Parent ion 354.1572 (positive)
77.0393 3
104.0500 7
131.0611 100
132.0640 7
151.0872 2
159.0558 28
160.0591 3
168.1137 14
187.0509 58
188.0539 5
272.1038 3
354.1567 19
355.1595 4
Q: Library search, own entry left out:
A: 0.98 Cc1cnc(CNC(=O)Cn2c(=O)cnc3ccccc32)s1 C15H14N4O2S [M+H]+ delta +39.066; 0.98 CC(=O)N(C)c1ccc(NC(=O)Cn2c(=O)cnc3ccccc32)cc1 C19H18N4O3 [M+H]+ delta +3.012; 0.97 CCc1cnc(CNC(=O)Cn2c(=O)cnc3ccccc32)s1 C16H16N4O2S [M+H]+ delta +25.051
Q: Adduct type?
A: [M+H]+
Q: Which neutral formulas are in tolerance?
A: C16H24N3O4P (-1.5 ppm), C18H19N5O3 (+3.2 ppm), C18H27NO2S2 (+4.5 ppm), C13H25F2N5S2 (-5.7 ppm), C8H20ClF4N9 (+9.3 ppm); 50 CHNOPSFCl formulas within 10 ppm
Q: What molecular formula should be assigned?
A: C18H19N5O3
Q: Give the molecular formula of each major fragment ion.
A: 187.0509 C10H7N2O2+; 159.0558 C9H7N2O+; 131.0611 C8H7N2+
Q: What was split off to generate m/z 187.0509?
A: C8H13N3O
Q: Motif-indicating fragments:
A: 77.0393 = phenyl
Q: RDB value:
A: 12
Q: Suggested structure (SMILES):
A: Cn1nccc1C1OCCC1NC(=O)Cn1c(=O)cnc2ccccc21
Q: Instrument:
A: Bruker timsTOF Pro 2
Q: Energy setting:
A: 20/40/60 eV combined
Q: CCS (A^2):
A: 182.1
